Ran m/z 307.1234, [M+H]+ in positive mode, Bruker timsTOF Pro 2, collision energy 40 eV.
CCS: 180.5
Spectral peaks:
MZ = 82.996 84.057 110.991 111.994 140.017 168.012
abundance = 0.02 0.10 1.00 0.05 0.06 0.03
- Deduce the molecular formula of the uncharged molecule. C14H18N4O2S
- Proposed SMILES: CC(C)(C)n1cc(NC(=O)CNC(=O)c2ccsc2)cn1
